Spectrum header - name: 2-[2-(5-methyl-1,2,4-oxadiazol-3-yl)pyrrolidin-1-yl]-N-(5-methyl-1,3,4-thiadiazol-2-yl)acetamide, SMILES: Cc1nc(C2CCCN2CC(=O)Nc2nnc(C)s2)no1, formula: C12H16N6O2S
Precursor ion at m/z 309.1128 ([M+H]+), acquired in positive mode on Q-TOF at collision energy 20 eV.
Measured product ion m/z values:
82.066(0.03)(C5H8N+) 110.061(0.11)(C6H8NO+) 166.098(0.34)(C8H12N3O+) 225.081(1.00)(C9H13N4OS+) 309.114(0.09)(C12H17N6O2S+)
CCS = 169.7
